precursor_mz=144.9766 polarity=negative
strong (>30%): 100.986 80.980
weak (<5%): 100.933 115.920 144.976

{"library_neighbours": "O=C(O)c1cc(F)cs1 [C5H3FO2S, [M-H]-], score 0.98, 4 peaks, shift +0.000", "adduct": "[M-H]-", "formula": "C5H3FO2S", "fragments": "100.986 C4H2FS-; 80.980 C4HS-", "groups": "carboxylic acid; thiophene; aryl fluoride", "smiles": "O=C(O)c1ccc(F)s1", "instrument": "Orbitrap ID-X", "collision_energy": "NCE 20"}
